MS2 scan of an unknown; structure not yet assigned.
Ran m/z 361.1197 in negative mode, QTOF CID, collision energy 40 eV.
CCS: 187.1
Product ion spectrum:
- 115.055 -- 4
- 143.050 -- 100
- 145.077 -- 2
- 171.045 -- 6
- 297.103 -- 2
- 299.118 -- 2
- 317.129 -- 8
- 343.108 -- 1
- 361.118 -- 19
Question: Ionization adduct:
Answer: [M-H]-
Question: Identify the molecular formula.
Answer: C21H18N2O4
Question: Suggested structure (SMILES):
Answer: O=C(NCc1cccc(N2CCOC2=O)c1)c1cc2ccccc2cc1O
